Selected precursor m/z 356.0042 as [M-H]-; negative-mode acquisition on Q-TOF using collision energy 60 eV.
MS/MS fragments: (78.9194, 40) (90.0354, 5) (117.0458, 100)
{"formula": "C16H12BrN3O2", "precursor_ion": "C16H11BrN3O2-", "fragments": "117.0458 C7H5N2-, 90.0354 C6H4N-, 78.9194 Br-", "diagnostic_ions": "78.9194 = bromide", "groups": "amide, nitrile, benzene ring, aryl bromide", "smiles": "N#Cc1cccc(NC(=O)CNC(=O)c2cccc(Br)c2)c1"}
